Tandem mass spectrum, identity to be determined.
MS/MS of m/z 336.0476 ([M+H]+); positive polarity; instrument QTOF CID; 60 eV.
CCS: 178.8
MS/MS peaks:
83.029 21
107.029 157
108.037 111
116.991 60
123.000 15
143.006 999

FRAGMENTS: 143.006 C7H5ClF+; 108.037 C7H5F+; 107.029 C7H4F+
FORMULA: C13H15ClFNO4S
SMILES: O=C(CN1CCS(=O)(=O)CC1)OCc1c(F)cccc1Cl
